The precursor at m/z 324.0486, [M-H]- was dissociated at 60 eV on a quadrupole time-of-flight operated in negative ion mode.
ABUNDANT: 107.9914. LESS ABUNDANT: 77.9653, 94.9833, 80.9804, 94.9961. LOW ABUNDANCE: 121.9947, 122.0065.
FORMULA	C13H15N3O3S2
SMILES	Cc1noc(C)c1CC(C)NS(=O)(=O)c1ccc(C#N)s1
